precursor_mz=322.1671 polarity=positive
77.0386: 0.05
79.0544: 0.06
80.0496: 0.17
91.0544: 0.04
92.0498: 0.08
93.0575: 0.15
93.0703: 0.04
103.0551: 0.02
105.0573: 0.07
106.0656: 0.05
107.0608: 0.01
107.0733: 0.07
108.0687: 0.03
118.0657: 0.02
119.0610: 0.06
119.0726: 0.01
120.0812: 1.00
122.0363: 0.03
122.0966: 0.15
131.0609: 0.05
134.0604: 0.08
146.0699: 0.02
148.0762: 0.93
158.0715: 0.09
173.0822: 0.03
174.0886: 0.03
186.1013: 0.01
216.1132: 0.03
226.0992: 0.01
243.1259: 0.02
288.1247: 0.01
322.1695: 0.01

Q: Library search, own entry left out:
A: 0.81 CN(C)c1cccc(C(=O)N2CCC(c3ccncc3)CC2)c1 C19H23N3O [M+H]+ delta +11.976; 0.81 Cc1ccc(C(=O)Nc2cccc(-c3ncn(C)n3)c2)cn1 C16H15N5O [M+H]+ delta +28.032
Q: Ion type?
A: [M+H]+
Q: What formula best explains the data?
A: C18H19N5O
Q: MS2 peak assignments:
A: 148.0762 C9H10NO+, 120.0812 C8H10N+, 80.0496 C5H6N+
Q: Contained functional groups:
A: amide, aniline nitrogen, benzene ring, pyridine, pyrazole
Q: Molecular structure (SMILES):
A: CN(C)c1cccc(C(=O)Nc2cnn(Cc3ccncc3)c2)c1
Q: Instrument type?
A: Bruker timsTOF Pro 2
Q: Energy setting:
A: 40 eV
Q: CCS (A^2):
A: 193.9
